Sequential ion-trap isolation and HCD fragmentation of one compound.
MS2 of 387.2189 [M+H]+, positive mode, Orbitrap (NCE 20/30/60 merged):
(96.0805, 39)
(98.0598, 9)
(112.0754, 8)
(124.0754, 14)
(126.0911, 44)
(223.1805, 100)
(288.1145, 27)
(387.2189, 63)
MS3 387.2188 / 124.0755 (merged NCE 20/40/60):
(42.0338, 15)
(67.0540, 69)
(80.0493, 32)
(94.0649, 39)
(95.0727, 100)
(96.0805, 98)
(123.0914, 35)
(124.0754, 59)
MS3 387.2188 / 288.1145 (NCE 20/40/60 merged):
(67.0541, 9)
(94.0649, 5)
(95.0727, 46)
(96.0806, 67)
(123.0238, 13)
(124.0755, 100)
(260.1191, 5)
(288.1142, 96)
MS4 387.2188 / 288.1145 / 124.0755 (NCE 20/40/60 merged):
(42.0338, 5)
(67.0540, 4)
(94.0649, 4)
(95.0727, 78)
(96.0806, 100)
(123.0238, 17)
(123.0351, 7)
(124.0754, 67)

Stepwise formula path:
C21H28FN4O2+, minus C14H18FN3O gives C7H10NO+
C21H28FN4O2+, minus C6H13N gives C15H15FN3O2+, minus C8H5FN2O gives C7H10NO+
1. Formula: C21H27FN4O2
2. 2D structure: O=C(NC1CCCCC1)C1CCN(Cc2noc(-c3ccc(F)cc3)n2)CC1
